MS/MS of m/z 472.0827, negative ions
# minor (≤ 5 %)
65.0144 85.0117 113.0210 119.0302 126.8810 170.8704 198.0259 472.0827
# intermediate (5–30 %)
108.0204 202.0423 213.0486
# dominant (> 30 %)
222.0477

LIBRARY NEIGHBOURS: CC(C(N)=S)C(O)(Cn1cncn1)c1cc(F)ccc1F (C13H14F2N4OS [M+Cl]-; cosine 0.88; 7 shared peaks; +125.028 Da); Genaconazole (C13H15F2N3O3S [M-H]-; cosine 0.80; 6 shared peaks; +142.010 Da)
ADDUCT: [M+Cl]-
FORMULA: C22H17F2N5OS
FRAGMENTS: 202.0423 C10H5FN3O-, 108.0204 C4H2N3O-
CLASS: Benzene and substituted derivatives / Phenylpropanes
SMILES: CC(c1nc(-c2ccc(C#N)cc2)cs1)C(O)(Cn1cncn1)c1cc(F)ccc1F
NAME: Isavuconazole
INSTRUMENT: Orbitrap ID-X
COLLISION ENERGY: merged NCE 15/20/60
